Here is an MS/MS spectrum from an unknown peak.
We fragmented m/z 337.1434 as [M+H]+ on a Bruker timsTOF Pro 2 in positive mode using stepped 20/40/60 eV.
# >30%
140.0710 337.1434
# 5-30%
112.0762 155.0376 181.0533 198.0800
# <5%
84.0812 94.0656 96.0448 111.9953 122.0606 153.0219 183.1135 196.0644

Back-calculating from [M+H]+, 337.1434 - 1.0073 yields a neutral mass of 336.1361 Da.
Elemental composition C16H21ClN4O2 (+2.4 ppm, RDBE 8), picked from 63 formulas within 10 ppm.
Formulas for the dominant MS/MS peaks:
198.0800 C9H13ClN3+, loss of C7H9NO2
181.0533 C9H10ClN2+, loss of C7H12N2O2
155.0376 C7H8ClN2+, loss of C9H14N2O2
140.0710 C7H10NO2+, loss of C9H12ClN3
112.0762 C6H10NO+, loss of C10H12ClN3O
Substructure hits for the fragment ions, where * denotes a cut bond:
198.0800 *N1CCN(c2ccc(Cl)cn2)CC1
181.0533 *CCN(CC*)c1ccc(Cl)cn1
140.0710 *C(=O)C1CCN(C)C(=O)C1
112.0762 *C1CCN(C)C(=O)C1
Assigned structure CN1CCC(C(=O)N2CCN(c3ccc(Cl)cn3)CC2)CC1=O; molecular formula C16H21ClN4O2.
